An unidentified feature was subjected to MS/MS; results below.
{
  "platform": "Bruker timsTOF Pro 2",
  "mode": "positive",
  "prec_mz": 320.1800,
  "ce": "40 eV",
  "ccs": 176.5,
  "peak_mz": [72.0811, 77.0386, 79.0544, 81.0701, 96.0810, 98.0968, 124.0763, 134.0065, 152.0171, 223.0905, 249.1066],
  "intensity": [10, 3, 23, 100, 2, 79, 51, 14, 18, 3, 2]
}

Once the [M+H]+ adduct is accounted for, M = 320.1800 - 1.0073 = 319.1727 Da.
Accurate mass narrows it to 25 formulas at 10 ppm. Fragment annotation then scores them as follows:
C14H26FN3O2S -0.8 ppm, 99%
C17H25N3OS +2.8 ppm, 100%
C13H25N3O6 -5.1 ppm, 99%
C14H23F2N3O3 +6.2 ppm, 100%
Equal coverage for C17H25N3OS and C14H23F2N3O3 in the MS/MS; the formula we report is C17H25N3OS (+2.8 ppm, RDBE 7).
Proposed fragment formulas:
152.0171 C7H6NOS+, loss of C10H20N2
124.0763 C7H10NO+, loss of C10H16N2S
98.0968 C6H12N+, loss of C11H14N2OS
81.0701 C6H9+, loss of C11H17N3OS
79.0544 C6H7+, loss of C11H19N3OS
Which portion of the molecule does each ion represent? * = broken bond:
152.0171 *C(=O)NCC(*)c1ccsc1
124.0763 *C(=O)N1CCCC12CC2
98.0968 *N1CCCC12CC2
81.0701 *CCCC1(*)CC1
The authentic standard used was N-[2-(pyrrolidin-1-yl)-2-(thiophen-3-yl)ethyl]-4-azaspiro[2.4]heptane-4-carboxamide, C17H25N3OS, SMILES O=C(NCC(c1ccsc1)N1CCCC1)N1CCCC12CC2.
